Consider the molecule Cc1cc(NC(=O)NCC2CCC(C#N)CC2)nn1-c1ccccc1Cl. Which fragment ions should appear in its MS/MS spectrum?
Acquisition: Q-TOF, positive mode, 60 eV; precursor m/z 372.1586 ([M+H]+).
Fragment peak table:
m=234.0439;h=100 m=131.0717;h=88 m=164.0271;h=82 m=130.0660;h=75 m=167.0378;h=61 m=165.0237;h=53 m=145.0767;h=49 m=155.0611;h=45 m=156.0689;h=40 m=208.0645;h=39 m=152.0271;h=35 m=95.0868;h=34.
Ion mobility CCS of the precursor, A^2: 200.5
